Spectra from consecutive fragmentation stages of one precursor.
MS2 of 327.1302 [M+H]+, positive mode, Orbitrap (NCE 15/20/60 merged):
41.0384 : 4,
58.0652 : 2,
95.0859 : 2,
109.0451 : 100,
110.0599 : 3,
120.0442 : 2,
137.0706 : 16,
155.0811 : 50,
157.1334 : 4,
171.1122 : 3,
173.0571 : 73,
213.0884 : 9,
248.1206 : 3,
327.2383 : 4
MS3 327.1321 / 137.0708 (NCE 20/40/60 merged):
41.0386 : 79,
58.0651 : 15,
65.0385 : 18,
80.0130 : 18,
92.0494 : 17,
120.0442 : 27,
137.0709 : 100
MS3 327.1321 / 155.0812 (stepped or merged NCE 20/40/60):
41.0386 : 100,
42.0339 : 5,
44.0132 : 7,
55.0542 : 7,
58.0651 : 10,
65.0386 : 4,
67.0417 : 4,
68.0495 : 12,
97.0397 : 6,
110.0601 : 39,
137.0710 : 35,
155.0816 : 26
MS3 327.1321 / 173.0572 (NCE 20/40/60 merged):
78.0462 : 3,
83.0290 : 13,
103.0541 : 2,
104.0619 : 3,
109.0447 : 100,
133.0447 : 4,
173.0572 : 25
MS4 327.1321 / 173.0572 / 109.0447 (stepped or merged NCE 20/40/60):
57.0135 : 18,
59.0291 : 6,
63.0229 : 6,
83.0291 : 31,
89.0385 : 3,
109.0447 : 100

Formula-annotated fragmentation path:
C16H18F3N2O2+, minus C9H9F3O gives C7H9N2O+
C16H18F3N2O2+, minus C9H7F3 gives C7H11N2O2+
C16H18F3N2O2+, minus C7H10N2O2 gives C9H8F3+
{"formula": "C16H17F3N2O2", "smiles": "O=C(NC(CC(F)(F)F)c1ccccc1)C1CC(C2CC2)=NO1"}
